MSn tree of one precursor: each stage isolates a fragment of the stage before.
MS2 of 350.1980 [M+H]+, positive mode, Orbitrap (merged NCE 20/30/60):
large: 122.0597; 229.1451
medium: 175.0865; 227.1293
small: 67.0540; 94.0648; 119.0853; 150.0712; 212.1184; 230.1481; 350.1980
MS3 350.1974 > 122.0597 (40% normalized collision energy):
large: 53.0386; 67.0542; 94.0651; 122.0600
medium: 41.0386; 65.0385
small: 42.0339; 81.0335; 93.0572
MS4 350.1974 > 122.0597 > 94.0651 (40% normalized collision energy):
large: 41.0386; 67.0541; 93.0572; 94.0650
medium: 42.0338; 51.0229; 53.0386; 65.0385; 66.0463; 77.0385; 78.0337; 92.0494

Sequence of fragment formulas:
C20H24N5O+ -(C13H16N4)-> C7H8NO+ -(CO)-> C6H8N+
FORMULA: C20H23N5O
SMILES: Cc1cc(C(=O)N2CCC(c3nc(-c4ccccc4)n[nH]3)CC2)c(C)[nH]1
